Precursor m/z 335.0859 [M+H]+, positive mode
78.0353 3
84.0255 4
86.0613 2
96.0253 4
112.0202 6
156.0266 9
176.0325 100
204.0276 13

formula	C13H13F3N2O5
precursor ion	C13H14F3N2O5+
name	4-[3-(2,2,2-trifluoroethoxy)pyridine-2-carbonyl]morpholine-2-carboxylic acid
smiles	O=C(O)C1CN(C(=O)c2ncccc2OCC(F)(F)F)CCO1
instrument	Bruker timsTOF Pro 2
collision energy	40 eV
ccs	165.1
